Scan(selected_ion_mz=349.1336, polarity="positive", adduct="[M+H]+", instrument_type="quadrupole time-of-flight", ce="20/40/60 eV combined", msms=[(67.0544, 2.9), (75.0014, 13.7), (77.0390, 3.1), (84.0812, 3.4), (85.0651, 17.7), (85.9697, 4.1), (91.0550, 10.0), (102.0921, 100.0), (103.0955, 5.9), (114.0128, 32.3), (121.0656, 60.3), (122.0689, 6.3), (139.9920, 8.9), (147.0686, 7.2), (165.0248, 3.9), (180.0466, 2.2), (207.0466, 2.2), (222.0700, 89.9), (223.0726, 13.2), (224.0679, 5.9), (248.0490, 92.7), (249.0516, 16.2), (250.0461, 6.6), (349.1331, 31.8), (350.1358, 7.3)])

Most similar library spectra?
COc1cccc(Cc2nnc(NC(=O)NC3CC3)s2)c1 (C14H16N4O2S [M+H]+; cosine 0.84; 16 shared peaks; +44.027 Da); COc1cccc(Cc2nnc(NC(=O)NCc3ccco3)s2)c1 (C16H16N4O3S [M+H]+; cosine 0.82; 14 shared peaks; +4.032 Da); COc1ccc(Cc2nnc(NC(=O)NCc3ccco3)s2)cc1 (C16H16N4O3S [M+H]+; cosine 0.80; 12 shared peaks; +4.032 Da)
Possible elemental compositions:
C16H26ClO4P (+1.7 ppm), C16H20N4O3S (+2.0 ppm), C11H21ClN8OS (+4.5 ppm), C14H25ClF3O2P (+8.7 ppm); 88 CHNOPSFCl formulas within 10 ppm
Molecular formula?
C16H20N4O3S
Main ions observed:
248.0490 C11H10N3O2S+, 222.0700 C10H12N3OS+, 102.0921 C5H12NO+
Proposed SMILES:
COc1cccc(Cc2nnc(NC(=O)NCC3CCCO3)s2)c1
